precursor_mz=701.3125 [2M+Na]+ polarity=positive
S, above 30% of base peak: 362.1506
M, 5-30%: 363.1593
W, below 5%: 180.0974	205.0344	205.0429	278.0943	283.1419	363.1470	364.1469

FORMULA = C16H25N3O3S
FRAGMENTS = 362.1506 C16H25N3NaO3S+
GROUPS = urea; morpholine; thiazole
SMILES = CCc1cnc(CCNC(=O)N2CC(C)OC3(CCOC3)C2)s1
INSTRUMENT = Bruker timsTOF Pro 2
COLLISION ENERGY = 60 eV
CCS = 262.4
